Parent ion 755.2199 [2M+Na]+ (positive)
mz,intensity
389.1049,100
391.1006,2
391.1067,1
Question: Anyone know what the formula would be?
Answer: C19H18N4O2S
Question: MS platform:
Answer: Bruker timsTOF Pro 2
Question: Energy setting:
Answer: 40 eV
Question: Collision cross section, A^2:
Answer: 273.5
